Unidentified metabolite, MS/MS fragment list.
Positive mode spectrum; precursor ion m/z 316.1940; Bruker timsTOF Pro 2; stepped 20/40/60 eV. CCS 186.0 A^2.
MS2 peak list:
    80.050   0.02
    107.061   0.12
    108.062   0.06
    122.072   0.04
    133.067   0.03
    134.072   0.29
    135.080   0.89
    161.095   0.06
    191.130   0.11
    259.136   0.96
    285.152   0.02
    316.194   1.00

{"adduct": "[M+H]+", "precursor_ion": "C17H23FN5+", "formula": "C17H22FN5", "groups": "tertiary amine, aniline nitrogen, benzene ring, piperazine, pyrimidine, aryl fluoride", "smiles": "C1CN(C)CCN1c1ncc(CNc2cc(C)ccc2F)cn1"}
